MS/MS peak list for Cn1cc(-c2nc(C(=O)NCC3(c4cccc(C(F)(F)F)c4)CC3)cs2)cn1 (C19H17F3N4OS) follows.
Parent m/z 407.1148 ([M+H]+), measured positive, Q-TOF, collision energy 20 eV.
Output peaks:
m=192.023 i=643, m=199.073 i=291, m=209.050 i=903, m=211.047 i=53, m=339.068 i=43, m=367.103 i=45, m=387.109 i=81, m=407.115 i=999
